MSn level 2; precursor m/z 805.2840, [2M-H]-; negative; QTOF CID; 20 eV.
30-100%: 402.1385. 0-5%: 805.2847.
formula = C21H25NO5S
smiles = CC(CN(Cc1ccccc1)C(=O)c1ccc(S(=O)(=O)C(C)C)cc1)C(=O)O
